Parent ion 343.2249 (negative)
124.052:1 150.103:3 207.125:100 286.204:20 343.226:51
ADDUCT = [M-H]-
CANDIDATE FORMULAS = C18H28N6O (-0.8 ppm), C17H32F4O2 (-4.8 ppm), C22H32O3 (-8.6 ppm); 17 CHNOPSFCl formulas within 10 ppm
FORMULA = C18H28N6O
FRAGMENTS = 286.204 C16H24N5-; 207.125 C10H15N4O-; 150.103 C8H12N3-
RDBE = 8
SMILES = CNC(=O)c1ccn(C2CCCN(Cc3c[nH]nc3C(C)(C)C)C2)n1
INSTRUMENT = Bruker timsTOF Pro 2
COLLISION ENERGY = 20 eV
CCS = 178.1
